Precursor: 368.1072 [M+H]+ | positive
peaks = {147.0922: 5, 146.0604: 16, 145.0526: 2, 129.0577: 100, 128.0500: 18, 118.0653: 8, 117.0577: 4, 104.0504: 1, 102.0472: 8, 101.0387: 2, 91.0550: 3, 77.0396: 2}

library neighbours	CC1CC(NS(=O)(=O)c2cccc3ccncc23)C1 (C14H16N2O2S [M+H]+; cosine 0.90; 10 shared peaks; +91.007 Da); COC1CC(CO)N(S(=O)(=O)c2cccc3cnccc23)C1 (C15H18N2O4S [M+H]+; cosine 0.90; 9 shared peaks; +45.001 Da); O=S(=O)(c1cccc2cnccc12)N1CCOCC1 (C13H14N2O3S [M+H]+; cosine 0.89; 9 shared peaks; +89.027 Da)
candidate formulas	C19H15ClFN5 (-0.2 ppm), C12H17N9OS2 (+0.5 ppm), C19H17N3O3S (+2.3 ppm), C18H22ClNO3S (-2.6 ppm), C12H11F6N7 (+5.2 ppm); 117 CHNOPSFCl formulas within 10 ppm
formula	C19H17N3O3S
fragments	147.0922 C9H11N2+, 146.0604 C9H8NO+, 129.0577 C9H7N+, 128.0500 C9H6N+, 118.0653 C8H8N+, 117.0577 C8H7N+, 102.0472 C8H6+, 91.0550 C7H7+
rdbe	13
groups	lactam; sulfonamide; benzene ring; pyridine; piperazine
smiles	O=C1NCCN(S(=O)(=O)c2cccc3cnccc23)C1c1ccccc1
instrument	Bruker timsTOF Pro 2
collision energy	60 eV
ccs	182.7
